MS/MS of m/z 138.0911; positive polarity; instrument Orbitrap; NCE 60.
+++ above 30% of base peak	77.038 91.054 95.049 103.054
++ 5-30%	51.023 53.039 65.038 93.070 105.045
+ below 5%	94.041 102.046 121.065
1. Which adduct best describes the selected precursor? [M+H]+
2. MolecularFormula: C8H11NO
3. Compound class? Benzene and substituted derivatives / Phenethylamines
4. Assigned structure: NCCc1cccc(O)c1
5. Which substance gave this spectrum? m-Tyramine
